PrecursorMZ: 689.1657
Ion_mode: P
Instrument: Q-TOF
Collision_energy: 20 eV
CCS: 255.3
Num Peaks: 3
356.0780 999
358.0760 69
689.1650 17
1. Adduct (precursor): [2M+Na]+
2. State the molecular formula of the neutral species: C16H16ClN3O3
